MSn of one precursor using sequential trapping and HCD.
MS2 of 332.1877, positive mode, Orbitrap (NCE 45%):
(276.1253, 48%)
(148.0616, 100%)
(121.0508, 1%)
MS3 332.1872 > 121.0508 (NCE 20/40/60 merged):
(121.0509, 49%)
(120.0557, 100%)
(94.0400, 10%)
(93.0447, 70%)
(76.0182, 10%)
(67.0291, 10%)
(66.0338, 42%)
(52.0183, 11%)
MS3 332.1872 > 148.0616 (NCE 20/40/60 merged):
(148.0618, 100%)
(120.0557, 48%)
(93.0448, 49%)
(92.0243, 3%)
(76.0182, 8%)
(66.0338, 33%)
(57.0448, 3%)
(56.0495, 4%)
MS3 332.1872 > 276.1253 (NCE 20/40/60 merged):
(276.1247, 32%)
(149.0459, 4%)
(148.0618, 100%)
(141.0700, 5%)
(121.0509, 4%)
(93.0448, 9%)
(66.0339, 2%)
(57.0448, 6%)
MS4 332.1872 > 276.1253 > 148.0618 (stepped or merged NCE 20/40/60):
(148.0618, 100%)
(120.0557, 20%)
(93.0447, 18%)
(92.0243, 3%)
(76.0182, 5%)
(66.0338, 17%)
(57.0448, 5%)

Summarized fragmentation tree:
C20H22N5+ -(C14H16)-> C6H6N5+
C20H22N5+ -(C4H8)-> C16H14N5+ -(C10H8)-> C6H6N5+
Q: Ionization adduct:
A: [M+H]+
Q: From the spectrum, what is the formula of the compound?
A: C20H21N5
Q: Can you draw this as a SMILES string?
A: CC(C)(C)n1nc(Cc2cccc3ccccc23)c2c(N)ncnc21
